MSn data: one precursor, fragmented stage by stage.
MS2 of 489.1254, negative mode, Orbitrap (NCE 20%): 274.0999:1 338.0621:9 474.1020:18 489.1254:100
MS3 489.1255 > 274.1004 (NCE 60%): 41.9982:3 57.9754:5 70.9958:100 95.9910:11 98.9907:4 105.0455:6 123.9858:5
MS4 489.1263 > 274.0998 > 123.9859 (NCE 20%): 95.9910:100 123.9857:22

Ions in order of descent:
C22H25N4O5S2- -(C8H9NO4S)-> C14H16N3OS-
1. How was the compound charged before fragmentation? [M-H]-
2. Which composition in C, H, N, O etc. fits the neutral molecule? C22H26N4O5S2
3. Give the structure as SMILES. COc1ccc(NS(=O)(=O)c2cc(-c3nc(C)c(C(=O)N4CCCC4)s3)n(C)c2)c(OC)c1
